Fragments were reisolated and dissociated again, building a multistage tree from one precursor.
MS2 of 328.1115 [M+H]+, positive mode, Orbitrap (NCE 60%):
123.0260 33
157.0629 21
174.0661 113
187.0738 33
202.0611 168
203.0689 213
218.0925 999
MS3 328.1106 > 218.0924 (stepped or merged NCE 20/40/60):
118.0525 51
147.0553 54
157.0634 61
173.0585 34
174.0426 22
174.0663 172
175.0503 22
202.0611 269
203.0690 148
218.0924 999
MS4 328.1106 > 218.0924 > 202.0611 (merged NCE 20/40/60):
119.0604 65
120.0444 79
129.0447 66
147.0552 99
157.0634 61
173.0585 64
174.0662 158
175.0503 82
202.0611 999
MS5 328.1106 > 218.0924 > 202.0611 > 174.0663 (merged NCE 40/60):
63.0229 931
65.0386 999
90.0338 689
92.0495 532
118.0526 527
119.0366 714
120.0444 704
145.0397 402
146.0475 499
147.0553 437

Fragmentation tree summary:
C17H18N3O2S+ -(C6H6S)-> C11H12N3O2+ -(CH4)-> C10H8N3O2+ -(CO)-> C9H8N3O+
1. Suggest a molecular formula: C17H17N3O2S
2. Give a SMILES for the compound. COc1cc2ncnc(N3CCc4sccc4C3)c2cc1OC
